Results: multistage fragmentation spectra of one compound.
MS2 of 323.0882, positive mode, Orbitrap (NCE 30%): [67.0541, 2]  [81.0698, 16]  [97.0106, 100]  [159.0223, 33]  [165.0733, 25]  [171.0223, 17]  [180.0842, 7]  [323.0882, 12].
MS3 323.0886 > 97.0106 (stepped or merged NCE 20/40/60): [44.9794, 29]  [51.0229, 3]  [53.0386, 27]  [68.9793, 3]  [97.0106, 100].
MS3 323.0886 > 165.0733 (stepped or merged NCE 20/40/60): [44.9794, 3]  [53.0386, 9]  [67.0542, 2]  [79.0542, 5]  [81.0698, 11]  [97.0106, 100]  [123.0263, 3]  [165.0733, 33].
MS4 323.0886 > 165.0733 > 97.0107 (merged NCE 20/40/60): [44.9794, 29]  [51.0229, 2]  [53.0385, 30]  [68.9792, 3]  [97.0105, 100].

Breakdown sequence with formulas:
C15H19N2O2S2+ -(C10H14N2O2S)-> C5H5S+
C15H19N2O2S2+ -(C5H6N2O2S)-> C10H13S+ -(C5H8)-> C5H5S+
Q: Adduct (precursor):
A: [M+H]+
Q: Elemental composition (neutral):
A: C15H18N2O2S2
Q: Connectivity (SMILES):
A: c1ncccc1S(=O)(=O)NCC1(c2ccsc2)CCCC1
